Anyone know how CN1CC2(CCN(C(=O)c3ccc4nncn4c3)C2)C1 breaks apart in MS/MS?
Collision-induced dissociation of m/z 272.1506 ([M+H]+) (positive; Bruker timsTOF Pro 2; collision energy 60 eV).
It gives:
strong (>30%): 91.0294 119.0242 146.0356
medium (5-30%): 80.0492 118.0404 120.0559
weak (<5%): 78.0340 82.0651 90.0342 92.0136 93.0453 94.0662 96.0561 96.0808 148.0513
